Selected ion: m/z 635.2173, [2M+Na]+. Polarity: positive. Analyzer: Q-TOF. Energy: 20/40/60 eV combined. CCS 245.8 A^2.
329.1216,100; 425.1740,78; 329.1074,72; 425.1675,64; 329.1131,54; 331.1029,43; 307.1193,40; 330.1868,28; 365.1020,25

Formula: C16H19ClN2O2
Precursor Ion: C32H38Cl2N4NaO4+
Rdbe: 8
